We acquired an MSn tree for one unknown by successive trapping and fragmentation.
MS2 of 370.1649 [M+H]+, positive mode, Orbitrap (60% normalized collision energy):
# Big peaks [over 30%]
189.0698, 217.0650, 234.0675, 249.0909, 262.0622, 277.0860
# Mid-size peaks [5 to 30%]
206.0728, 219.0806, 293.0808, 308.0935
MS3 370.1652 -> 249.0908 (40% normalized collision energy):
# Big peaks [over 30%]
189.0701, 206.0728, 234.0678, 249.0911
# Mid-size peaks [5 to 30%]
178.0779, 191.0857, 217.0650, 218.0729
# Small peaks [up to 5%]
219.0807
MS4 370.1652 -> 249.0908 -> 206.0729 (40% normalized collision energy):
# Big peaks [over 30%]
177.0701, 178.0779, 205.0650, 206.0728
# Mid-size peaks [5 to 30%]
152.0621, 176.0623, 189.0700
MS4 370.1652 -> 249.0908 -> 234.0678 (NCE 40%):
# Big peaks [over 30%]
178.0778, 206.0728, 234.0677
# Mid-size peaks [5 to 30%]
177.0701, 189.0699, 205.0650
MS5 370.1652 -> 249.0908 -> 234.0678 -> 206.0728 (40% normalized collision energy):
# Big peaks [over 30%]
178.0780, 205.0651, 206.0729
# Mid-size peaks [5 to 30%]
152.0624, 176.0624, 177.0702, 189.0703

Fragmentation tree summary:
C21H24NO5+ -(C4H11NO3)-> C17H13O2+ -(C2H3O)-> C15H10O+
C21H24NO5+ -(C4H11NO3)-> C17H13O2+ -(CH3)-> C16H10O2+ -(CO)-> C15H10O+
Formula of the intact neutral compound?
C21H23NO5
Chemical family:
Benzazepines
NPClassifier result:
Alkaloids; Tyrosine alkaloids; Isoquinoline alkaloids
Write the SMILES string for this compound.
C1c2ccc3c(c2C2N(C)CCc4cc(OC)c(O)cc4C12OC)OCO3
Molecule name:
Fumaritridine
